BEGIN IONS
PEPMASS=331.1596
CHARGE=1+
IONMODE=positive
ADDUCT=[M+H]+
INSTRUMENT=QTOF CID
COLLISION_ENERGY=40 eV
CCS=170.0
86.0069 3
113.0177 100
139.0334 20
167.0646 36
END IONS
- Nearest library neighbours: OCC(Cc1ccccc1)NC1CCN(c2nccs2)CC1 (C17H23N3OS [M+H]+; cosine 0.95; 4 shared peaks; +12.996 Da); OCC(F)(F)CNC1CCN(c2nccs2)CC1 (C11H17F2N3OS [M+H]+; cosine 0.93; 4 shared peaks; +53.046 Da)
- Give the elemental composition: C17H22N4OS
- Key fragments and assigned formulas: 167.0646 C8H11N2S+; 139.0334 C6H7N2S+; 113.0177 C4H5N2S+
- Title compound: N-methyl-2-(4-{[1-(1,3-thiazol-2-yl)piperidin-4-yl]amino}phenyl)acetamide
- Compound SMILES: CNC(=O)Cc1ccc(NC2CCN(c3nccs3)CC2)cc1
